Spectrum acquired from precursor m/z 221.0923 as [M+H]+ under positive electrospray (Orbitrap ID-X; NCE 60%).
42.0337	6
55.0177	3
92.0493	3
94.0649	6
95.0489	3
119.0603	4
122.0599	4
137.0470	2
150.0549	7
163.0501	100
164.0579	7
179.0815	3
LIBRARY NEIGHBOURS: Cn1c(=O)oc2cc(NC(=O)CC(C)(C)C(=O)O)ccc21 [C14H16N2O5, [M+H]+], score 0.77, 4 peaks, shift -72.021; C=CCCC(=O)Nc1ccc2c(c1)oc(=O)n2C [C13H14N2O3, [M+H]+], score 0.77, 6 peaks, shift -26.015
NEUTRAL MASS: 220.0848
FORMULA: C11H12N2O3
SMILES: CN1CCC(=O)Nc2cc(C(=O)O)ccc21
NAME: 1-methyl-4-oxo-2,3,4,5-tetrahydro-1H-1,5-benzodiazepine-7-carboxylic acid
